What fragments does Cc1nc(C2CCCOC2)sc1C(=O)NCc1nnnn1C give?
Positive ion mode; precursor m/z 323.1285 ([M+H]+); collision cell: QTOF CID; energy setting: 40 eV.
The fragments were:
Major (>30%): [210.059 183.072 266.097 239.086 182.064]
Moderate (5-30%): [192.049 140.017 152.054 152.017 248.086 164.054 221.075]
CCS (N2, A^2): 180.4
